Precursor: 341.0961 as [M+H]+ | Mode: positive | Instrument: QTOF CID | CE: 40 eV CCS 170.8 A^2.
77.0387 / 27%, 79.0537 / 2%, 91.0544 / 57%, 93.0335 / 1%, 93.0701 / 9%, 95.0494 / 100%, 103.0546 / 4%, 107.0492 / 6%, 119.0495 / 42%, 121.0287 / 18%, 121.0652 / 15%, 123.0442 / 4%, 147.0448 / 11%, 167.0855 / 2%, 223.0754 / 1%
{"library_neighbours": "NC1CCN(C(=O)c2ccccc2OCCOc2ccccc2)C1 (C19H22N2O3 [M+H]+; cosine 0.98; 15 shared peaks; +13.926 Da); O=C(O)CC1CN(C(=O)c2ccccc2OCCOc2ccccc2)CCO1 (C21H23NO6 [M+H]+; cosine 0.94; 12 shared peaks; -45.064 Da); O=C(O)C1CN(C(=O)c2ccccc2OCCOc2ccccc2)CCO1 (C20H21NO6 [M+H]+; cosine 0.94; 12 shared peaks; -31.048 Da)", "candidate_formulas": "C9H18FN6O3PS (+1.6 ppm), C18H16N2O3S (+1.9 ppm), C10H20N4O5S2 (+3.9 ppm), C23H16OS (-9.9 ppm); 96 CHNOPSFCl formulas within 10 ppm", "formula": "C18H16N2O3S", "precursor_ion": "C18H17N2O3S+", "fragments": "119.0495 C8H7O+, 95.0494 C6H7O+, 91.0544 C7H7+", "smiles": "O=C(Nc1nccs1)c1ccccc1OCCOc1ccccc1", "name": "2-(2-phenoxyethoxy)-N-(1,3-thiazol-2-yl)benzamide"}
